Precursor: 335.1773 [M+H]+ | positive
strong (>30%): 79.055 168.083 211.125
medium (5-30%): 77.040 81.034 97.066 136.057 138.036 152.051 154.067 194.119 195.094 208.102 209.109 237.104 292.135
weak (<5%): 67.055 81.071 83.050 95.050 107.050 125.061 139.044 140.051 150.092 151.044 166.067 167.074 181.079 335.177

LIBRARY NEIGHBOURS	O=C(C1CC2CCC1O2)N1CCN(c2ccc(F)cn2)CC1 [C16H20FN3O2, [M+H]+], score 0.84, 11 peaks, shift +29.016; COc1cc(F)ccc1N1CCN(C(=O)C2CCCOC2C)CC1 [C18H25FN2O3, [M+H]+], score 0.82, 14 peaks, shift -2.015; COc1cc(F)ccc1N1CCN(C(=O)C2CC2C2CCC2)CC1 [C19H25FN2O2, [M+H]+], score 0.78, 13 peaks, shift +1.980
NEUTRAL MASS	334.1693
FORMULA	C18H23FN2O3
PRECURSOR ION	C18H24FN2O3+
FRAGMENTS	211.125 C11H16FN2O+; 168.083 C9H11FNO+; 97.066 C6H9O+
SMILES	c1cc(N2CCN(C(=O)C3CC4CCC3O4)CC2)c(OC)cc1F
INSTRUMENT	Bruker timsTOF Pro 2
COLLISION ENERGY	40 eV
CCS	181.0
